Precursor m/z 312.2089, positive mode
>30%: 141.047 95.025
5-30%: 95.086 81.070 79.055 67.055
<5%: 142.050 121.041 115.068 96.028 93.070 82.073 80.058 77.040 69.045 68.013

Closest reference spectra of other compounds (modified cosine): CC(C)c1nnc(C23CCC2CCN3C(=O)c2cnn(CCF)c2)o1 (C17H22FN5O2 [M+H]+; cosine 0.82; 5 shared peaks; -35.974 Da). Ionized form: [M+H]+. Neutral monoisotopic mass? 311.2009. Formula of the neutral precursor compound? C16H26FN3O2. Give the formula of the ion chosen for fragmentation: C16H27FN3O2+. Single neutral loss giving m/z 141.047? C10H21NO. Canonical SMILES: CC(C)C(NC(=O)c1cnn(CCF)c1)C1(CO)CCCC1. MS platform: Bruker timsTOF Pro 2. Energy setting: 60 eV. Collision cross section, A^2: 176.4.
